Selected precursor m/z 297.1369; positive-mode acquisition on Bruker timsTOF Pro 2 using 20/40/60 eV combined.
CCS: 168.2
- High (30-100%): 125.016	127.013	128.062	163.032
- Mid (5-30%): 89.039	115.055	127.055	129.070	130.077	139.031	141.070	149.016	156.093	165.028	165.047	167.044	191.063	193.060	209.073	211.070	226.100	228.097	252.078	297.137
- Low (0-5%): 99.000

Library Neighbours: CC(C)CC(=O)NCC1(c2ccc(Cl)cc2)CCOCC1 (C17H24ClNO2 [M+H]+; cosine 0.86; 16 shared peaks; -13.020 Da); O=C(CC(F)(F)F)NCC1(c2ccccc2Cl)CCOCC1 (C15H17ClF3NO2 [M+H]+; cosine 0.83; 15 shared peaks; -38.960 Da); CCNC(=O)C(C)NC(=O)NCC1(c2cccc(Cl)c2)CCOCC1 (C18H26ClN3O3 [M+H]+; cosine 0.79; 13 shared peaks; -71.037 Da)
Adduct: [M+H]+
Candidate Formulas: C10H18F2N4O4 (0.0 ppm), C15H21ClN2O2 (+1.6 ppm), C8H15F3N8O (-8.3 ppm); 31 CHNOPSFCl formulas within 10 ppm
Formula: C15H21ClN2O2
Smiles: CCNC(=O)NCC1(c2cccc(Cl)c2)CCOCC1
Name: 1-{[4-(3-chlorophenyl)oxan-4-yl]methyl}-3-ethylurea
